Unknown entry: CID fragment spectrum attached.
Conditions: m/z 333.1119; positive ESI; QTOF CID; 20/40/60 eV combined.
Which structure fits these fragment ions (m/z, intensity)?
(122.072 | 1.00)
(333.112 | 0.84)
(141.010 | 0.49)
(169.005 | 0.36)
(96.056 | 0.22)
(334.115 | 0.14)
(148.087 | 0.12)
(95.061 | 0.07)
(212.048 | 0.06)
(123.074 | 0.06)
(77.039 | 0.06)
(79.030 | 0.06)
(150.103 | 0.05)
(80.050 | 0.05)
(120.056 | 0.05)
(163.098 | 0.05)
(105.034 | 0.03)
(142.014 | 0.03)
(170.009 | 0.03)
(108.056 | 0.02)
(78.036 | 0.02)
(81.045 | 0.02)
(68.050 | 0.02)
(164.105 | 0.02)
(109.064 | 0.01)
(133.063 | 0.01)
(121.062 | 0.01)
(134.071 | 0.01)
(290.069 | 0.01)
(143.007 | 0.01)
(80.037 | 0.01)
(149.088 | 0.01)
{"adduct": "[M+H]+", "precursor_ion": "C16H18ClN4O2+", "diagnostic_ions": "77.039 = phenyl", "formula": "C16H17ClN4O2", "rdbe": "10", "groups": "carboxylic acid; tertiary amine; aniline nitrogen; benzene ring; piperazine; pyrimidine; aryl chloride", "smiles": "O=C(O)c1ccc(CN2CCN(c3ncccn3)CC2)cc1Cl"}
